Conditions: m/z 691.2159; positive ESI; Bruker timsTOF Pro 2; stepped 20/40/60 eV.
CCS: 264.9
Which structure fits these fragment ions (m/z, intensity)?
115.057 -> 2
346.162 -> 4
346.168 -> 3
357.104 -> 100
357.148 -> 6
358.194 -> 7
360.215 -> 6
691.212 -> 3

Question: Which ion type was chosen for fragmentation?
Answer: [2M+Na]+
Question: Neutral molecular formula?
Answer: C20H18N2OS
Question: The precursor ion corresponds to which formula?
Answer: C40H36N4NaO2S2+
Question: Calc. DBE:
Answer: 13
Question: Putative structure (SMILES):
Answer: Cc1cc(NC(=O)c2cc3c(s2)CCC3)ccc1-c1ccncc1
